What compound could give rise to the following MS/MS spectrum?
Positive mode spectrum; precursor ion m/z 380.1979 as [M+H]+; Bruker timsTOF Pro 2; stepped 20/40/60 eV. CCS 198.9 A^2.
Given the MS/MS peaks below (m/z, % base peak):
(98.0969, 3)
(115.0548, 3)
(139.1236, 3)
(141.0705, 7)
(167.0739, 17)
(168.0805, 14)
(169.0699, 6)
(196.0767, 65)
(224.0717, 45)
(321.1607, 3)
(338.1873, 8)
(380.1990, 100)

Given [M+H]+, one obtains M = 380.1979 - 1.0073 = 379.1906 Da.
Tolerance 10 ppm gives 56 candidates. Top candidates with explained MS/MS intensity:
C15H25N9OS +0.9 ppm, 82%
C22H25N3O3 +2.7 ppm, 88%
C12H23F2N9O3 +3.8 ppm, 83%
best_formula=C22H25N3O3 ppm_error=+2.7 rdbe=12
Key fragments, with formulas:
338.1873 C20H24N3O2+, loss of ketene (C2H2O)
224.0717 C14H10NO2+, loss of C8H16N2O
196.0767 C13H10NO+, loss of C9H16N2O2
168.0805 C12H10N+, loss of C10H16N2O3
167.0739 C12H9N+, loss of C10H17N2O3
Which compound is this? N-({1-[5-(2,3-dihydro-1-benzofuran-5-yl)pyridine-3-carbonyl]piperidin-3-yl}methyl)acetamide, C22H25N3O3, SMILES CC(=O)NCC1CCCN(C(=O)c2cncc(-c3ccc4c(c3)CCO4)c2)C1.
